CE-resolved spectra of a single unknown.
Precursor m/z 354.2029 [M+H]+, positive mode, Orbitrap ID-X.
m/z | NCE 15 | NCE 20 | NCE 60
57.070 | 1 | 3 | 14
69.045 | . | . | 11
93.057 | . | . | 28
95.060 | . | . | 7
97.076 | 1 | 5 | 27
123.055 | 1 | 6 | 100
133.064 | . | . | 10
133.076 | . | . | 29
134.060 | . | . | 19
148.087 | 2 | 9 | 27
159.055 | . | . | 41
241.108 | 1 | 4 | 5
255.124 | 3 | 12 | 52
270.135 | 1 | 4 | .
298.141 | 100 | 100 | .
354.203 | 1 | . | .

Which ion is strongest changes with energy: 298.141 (C14H16N7O+) at the low end, 123.055 (C6H7N2O+) at the high end.
Fragments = 298.141 C14H16N7O+; 159.055 C9H7N2O+; 148.087 C8H10N3+; 134.060 C8H8NO+; 133.076 C8H9N2+; 123.055 C6H7N2O+; 97.076 C5H9N2+; 93.057 C6H7N+
Formula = C18H23N7O
Smiles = n1nc(-c2cccc(NC(=O)c3cnn(C(C)(C)C)c3CC)c2)n(C)n1
